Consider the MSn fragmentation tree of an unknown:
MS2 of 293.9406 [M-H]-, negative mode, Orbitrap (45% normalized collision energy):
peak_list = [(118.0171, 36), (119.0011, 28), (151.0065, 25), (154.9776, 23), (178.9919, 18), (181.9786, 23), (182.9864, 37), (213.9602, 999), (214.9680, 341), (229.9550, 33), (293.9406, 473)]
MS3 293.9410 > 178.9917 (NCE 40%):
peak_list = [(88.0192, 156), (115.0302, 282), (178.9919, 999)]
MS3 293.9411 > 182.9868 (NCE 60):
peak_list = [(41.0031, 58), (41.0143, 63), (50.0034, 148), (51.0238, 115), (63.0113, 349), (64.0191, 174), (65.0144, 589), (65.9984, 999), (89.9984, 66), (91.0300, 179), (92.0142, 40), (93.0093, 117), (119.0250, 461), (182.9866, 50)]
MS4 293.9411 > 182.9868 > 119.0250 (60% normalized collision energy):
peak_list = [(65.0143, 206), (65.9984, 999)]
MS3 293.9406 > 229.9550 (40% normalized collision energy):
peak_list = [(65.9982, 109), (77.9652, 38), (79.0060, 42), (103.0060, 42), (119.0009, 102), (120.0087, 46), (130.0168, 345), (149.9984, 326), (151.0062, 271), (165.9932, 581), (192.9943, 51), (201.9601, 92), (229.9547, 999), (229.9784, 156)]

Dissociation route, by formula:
C7H5ClN3O4S2- -(ClH2NO2S)-> C7H3N2O2S-
Write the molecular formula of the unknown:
C7H6ClN3O4S2
What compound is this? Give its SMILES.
NS(=O)(=O)c1cc2c(cc1Cl)NC=NS2(=O)=O
Molecule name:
chlorothiazide
